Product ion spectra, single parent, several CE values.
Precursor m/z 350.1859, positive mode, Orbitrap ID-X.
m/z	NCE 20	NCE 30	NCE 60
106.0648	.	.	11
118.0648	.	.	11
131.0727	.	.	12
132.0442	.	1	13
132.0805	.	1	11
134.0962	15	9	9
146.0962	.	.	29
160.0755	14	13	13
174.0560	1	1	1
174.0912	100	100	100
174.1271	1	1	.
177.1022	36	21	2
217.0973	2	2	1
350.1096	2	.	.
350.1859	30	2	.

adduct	[M+H]+
fragments	177.1022 C10H13N2O+, 174.0912 C11H12NO+, 160.0755 C10H10NO+, 146.0962 C10H12N+, 134.0962 C9H12N+, 132.0805 C9H10N+, 132.0442 C8H6NO+, 131.0727 C9H9N+
formula	C21H23N3O2
smiles	Cc1ccc(N2CC(NC(=O)N3CCCc4ccccc43)CC2=O)cc1
